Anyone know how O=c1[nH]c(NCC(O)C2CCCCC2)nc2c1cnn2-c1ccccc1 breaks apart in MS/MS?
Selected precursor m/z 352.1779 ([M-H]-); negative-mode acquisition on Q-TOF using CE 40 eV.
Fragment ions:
141.0450:16.8; 149.1084:36.1; 165.1021:3.0; 167.1178:2.9; 183.0679:4.6; 184.0523:6.9; 226.0728:32.1; 238.0735:3.7; 240.0898:100.0; 241.0873:3.9; 334.1675:41.3; 352.1736:4.8
CCS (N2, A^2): 197.5
